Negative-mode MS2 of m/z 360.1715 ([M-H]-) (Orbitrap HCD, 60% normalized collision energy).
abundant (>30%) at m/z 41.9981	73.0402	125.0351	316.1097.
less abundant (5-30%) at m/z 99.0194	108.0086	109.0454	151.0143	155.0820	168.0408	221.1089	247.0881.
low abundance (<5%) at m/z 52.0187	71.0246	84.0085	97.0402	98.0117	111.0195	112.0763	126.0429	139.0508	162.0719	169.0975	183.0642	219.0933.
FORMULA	C19H24FN3O3
SMILES	O=C1NC(CC)(CC)C(=O)N1CC(=O)NC1CCCc2ccc(F)cc21
